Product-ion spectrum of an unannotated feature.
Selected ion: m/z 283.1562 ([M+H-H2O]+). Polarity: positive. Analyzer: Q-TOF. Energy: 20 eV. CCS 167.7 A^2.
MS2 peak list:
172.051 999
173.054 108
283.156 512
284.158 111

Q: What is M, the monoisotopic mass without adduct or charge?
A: 300.1586
Q: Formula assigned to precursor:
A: C16H19N4O+
Q: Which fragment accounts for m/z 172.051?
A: C9H6N3O+
Q: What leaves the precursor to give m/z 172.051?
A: C7H13N
Q: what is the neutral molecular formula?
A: C16H20N4O2
Q: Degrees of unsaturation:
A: 9
Q: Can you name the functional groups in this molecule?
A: amide, alcohol, benzene ring
Q: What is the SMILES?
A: CC(C)(O)CN(C(=O)c1ccc(-c2ncn[nH]2)cc1)C1CC1
